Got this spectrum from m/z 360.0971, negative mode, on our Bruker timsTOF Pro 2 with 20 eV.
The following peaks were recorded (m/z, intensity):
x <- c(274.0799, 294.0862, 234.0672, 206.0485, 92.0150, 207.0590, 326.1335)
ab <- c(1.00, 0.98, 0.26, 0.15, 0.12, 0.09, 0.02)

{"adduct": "[M+HCOO]-", "neutral_mass": "315.0995", "precursor_ion": "C15H14F4N3O3-", "fragments": "294.0862 C14H11F3N3O-, 274.0799 C14H10F2N3O-", "formula": "C14H13F4N3O", "rdbe": "8", "groups": "amide, tertiary amine, nitrile, benzene ring, pyrrolidine, trifluoromethyl, aryl fluoride", "smiles": "N#Cc1ccc(F)c(CN2CC(C(N)=O)C(C(F)(F)F)C2)c1"}
